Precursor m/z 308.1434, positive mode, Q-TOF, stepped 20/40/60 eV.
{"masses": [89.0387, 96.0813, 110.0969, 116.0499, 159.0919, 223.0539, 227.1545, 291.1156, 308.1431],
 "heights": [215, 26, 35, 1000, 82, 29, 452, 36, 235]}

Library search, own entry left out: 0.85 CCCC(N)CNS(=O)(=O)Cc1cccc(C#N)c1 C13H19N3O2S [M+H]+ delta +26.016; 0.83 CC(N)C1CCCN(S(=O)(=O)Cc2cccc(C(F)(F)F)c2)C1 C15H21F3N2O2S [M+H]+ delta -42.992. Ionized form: [M+H]+. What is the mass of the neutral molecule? 307.1354. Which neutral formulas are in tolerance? C15H18F5N (+0.6 ppm), C15H21N3O2S (+2.2 ppm), C13H23FNO4P (+4.1 ppm), C7H17F4N7O2 (-6.1 ppm); 30 CHNOPSFCl formulas within 10 ppm. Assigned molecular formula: C15H21N3O2S. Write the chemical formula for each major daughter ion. 291.1156 C15H19N2O2S+, 116.0499 C8H6N+, 89.0387 C7H5+. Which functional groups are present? primary amine; nitrile; sulfonamide; benzene ring; piperidine. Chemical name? 3-({[3-(1-aminoethyl)piperidin-1-yl]sulfonyl}methyl)benzonitrile. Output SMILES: CC(N)C1CCCN(S(=O)(=O)Cc2cccc(C#N)c2)C1.
